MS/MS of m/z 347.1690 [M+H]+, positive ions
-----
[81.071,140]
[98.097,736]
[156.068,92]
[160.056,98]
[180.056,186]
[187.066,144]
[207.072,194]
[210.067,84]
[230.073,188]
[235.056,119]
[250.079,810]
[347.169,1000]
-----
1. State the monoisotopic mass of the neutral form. 346.1605
2. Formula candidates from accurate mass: C18H23FN4S (-3.0 ppm), C18H20F2N4O (+3.5 ppm), C14H25F3O6 (+4.0 ppm); 56 CHNOPSFCl formulas within 10 ppm
3. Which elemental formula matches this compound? C18H20F2N4O
4. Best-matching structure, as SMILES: Cc1ccccc1-n1ncc(NC(=O)NC23CCCC2C3)c1C(F)F
5. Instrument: Bruker timsTOF Pro 2
6. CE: 20/40/60 eV combined
7. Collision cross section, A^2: 182.0
